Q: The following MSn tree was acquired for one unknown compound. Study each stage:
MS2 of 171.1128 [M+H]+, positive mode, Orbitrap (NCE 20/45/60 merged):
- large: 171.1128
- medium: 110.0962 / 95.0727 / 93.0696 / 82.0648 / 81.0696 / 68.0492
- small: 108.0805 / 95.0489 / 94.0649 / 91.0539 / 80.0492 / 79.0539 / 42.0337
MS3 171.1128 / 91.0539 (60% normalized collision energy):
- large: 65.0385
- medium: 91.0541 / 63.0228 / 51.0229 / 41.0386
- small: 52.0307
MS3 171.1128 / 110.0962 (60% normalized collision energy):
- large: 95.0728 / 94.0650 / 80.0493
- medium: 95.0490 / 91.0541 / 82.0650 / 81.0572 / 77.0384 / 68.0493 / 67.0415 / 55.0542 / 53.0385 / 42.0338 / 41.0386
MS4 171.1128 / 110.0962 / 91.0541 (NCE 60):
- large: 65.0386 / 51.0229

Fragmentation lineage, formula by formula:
C8H15N2O2+, minus CH8N2O2 gives C7H7+
C8H15N2O2+, minus CH3NO2 gives C7H12N+, minus H5N gives C7H7+
formula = C8H14N2O2
smiles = NC1(C(=O)O)CN2CCC1CC2
